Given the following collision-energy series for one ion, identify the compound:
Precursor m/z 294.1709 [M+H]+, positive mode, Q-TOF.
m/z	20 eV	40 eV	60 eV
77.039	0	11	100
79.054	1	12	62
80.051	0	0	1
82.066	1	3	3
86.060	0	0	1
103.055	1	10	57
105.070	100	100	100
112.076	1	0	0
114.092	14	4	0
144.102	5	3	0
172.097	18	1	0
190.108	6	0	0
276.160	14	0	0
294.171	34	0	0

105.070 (C8H9+) dominates at low energy and 77.039 (C6H5+) at high energy.
{"fragments": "276.160 C16H22NO3+; 172.097 C8H14NO3+; 114.092 C6H12NO+; 105.070 C8H9+; 103.055 C8H7+; 79.054 C6H7+; 77.039 C6H5+", "formula": "C16H23NO4", "smiles": "COC1CC(CO)N(C(=O)COCCc2ccccc2)C1"}
